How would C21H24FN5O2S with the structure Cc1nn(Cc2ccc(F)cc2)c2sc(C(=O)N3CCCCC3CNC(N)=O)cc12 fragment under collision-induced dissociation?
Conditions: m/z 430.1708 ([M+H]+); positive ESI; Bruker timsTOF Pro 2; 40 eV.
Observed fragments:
109.046/21 <C7H6F+>
140.119/6 <C7H14N3+>
141.103/3 <C7H13N2O+>
273.050/100 <C14H10FN2OS+>
275.047/7
369.155/3 <C20H22FN4S+>
370.141/4 <C20H21FN3OS+>
